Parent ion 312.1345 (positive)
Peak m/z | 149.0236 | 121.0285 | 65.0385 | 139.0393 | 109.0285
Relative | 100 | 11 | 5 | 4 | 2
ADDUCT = [M+H]+
NEUTRAL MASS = 311.1270
FORMULA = C17H17N3O3
FRAGMENTS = 149.0236 C8H5O3+, 121.0285 C7H5O2+, 65.0385 C5H5+
SMILES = C1CN(C(=O)c2ccc3c(c2)OCO3)CC1Nc1cccnc1
INSTRUMENT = Orbitrap ID-X
COLLISION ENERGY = NCE 60
